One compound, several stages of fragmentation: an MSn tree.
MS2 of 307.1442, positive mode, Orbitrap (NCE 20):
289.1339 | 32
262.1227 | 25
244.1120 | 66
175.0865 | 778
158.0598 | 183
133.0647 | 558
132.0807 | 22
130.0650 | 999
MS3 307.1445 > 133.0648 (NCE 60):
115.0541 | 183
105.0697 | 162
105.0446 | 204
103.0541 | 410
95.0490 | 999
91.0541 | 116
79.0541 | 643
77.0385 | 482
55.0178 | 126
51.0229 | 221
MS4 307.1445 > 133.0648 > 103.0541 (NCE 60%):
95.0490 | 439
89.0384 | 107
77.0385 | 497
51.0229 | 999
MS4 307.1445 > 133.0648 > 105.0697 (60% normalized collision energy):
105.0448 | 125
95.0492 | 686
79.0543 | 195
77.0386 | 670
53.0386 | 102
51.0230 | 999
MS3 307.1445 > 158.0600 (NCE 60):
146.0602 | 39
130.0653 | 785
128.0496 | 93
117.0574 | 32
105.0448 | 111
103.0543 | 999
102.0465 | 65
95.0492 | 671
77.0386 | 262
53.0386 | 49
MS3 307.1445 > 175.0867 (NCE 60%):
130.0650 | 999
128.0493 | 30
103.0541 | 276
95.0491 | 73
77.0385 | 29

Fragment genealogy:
C19H19N2O2+ -(C10H10N2O)-> C9H9O+ -(CH2O)-> C8H7+
C19H19N2O2+ -(C10H10N2O)-> C9H9O+ -(CO)-> C8H9+
C19H19N2O2+ -(C9H11NO)-> C10H8NO+
C19H19N2O2+ -(C9H8O)-> C10H11N2O+
1. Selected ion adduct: [M+H]+
2. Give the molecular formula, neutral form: C19H18N2O2
3. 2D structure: O=C(Cc1c[nH]c2ccccc12)NC1c2ccccc2CC1O
4. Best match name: N-[(1R,2S)-2-hydroxy-2,3-dihydro-1H-inden-1-yl]-2-(1H-indol-3-yl)acetamide
